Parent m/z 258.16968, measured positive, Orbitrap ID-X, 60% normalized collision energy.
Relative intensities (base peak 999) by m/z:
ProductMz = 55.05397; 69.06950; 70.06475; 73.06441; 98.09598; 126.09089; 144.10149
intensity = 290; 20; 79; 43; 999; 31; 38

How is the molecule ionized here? [M+H]+
Exact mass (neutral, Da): 257.1627
Looking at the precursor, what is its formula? C13H24NO4+
Key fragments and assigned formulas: 144.10149 C7H14NO2+; 126.09089 C7H12NO+; 98.09598 C6H12N+; 73.06441 C4H9O+; 70.06475 C4H8N+; 55.05397 C4H7+
Propose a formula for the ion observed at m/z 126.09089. C7H12NO+
Single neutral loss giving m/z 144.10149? C6H10O2
Assigned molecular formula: C13H23NO4
Anyone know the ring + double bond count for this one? 3
Please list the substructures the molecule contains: carboxylic acid; amide; methoxy; piperidine
Identify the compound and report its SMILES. COC(C)CCC(=O)N1CCCC(C)(C(=O)O)C1
